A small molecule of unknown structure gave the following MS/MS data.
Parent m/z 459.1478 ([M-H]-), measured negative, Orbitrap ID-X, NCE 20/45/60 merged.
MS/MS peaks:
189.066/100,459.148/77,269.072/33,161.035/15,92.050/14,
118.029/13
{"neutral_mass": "460.1547", "formula": "C25H21FN4O4", "smiles": "CCn1c(=O)[nH]c2cc(C(=O)Nc3ccc(C(=O)NCc4ccc(F)cc4)cc3)ccc2c1=O", "name": "3-ethyl-N-(4-{[(4-fluorophenyl)methyl]carbamoyl}phenyl)-2,4-dioxo-1,2,3,4-tetrahydroquinazoline-7-carboxamide"}
